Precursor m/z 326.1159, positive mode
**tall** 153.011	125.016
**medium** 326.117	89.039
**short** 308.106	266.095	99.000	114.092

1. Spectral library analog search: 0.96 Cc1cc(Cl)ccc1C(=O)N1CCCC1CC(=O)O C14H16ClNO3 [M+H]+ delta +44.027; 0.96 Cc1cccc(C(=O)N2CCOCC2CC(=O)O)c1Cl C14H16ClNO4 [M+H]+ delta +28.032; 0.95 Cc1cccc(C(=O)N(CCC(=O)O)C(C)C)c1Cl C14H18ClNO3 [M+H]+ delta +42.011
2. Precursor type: [M+H]+
3. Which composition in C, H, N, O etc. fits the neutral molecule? C16H20ClNO4
4. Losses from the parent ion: H2O (water) to 308.106, C2H4O2 (acetic acid) to 266.095
5. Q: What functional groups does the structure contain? carboxylic acid; amide; benzene ring; aryl chloride
6. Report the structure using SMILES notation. C1(CN(CCC(=O)O)C(=O)c2ccc(C)cc2Cl)CCCO1
7. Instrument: Bruker timsTOF Pro 2
8. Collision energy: 20/40/60 eV combined
9. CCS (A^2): 170.5
